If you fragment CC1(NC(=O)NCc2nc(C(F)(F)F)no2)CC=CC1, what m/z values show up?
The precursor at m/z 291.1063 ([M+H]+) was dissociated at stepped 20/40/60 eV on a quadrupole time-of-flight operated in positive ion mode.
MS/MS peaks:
masses = [291.1068,81.0699,168.0384,79.0544,211.0442,139.0114,98.0968,77.0385]
heights = [100,93,81,29,17,8,8,6]
assignment = ["C11H14F3N4O2+","C6H9+","C4H5F3N3O+","C6H7+","C5H6F3N4O2+","C3H2F3N2O+","C6H12N+","C6H5+"]
Ion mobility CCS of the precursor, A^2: 158.1
